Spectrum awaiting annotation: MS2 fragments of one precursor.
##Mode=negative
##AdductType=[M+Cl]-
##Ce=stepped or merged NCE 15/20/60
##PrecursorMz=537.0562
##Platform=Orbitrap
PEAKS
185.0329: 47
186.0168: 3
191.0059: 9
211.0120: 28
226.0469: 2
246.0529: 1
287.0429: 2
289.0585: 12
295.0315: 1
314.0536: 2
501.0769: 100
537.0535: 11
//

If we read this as [M+Cl]-, the neutral should be 537.0562 - 34.9694 = 502.0868 Da.
Taking C24H12F6N4O2 from the 278 candidates at 5 ppm (+0.7 ppm error, RDBE 18).
How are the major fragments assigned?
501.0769 C24H11F6N4O2-, loss of hydrogen chloride (ClH)
211.0120 C9H2F3N2O-, loss of C15H10ClF3N2O
191.0059 C9HF2N2O-, loss of C15H11ClF4N2O
186.0168 C8H3F3NO-, loss of C16H9ClF3N3O
185.0329 C8H4F3N2-, loss of C16H8ClF3N2O2
The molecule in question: DJ-V-159 (C24H12F6N4O2), SMILES N#Cc1ccc(NC(=O)c2cccc(C(=O)Nc3ccc(C#N)c(C(F)(F)F)c3)c2)cc1C(F)(F)F.
